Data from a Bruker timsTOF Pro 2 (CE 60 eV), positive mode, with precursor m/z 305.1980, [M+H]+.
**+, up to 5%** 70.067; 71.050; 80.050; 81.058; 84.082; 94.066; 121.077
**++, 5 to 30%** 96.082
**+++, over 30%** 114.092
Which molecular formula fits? C16H24N4O2
Connectivity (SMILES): O=C(CN1CCC(O)CC1)N1CCN(c2ccccn2)CC1
Library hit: 2-(4-hydroxypiperidin-1-yl)-1-[4-(pyridin-2-yl)piperazin-1-yl]ethan-1-one
